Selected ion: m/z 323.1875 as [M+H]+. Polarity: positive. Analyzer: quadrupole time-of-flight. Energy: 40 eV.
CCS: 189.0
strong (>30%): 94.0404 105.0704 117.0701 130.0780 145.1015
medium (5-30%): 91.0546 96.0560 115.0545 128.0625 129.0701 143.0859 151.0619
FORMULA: C19H22N4O
PRECURSOR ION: C19H23N4O+
FRAGMENTS: 145.1015 C11H13+, 130.0780 C10H10+, 105.0704 C8H9+
SMILES: Cc1ccccc1C1CC(N(C(=O)c2nccnc2N)C2CC2)C1
